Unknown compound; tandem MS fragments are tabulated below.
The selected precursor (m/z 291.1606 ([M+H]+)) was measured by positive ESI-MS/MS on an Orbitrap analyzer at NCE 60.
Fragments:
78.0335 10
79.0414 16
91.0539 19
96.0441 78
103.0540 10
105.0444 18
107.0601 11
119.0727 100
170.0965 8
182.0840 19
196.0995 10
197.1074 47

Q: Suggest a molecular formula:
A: C18H18N4
Q: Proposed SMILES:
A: c1ccc(NCc2ccc(CNc3ccccn3)cc2)nc1
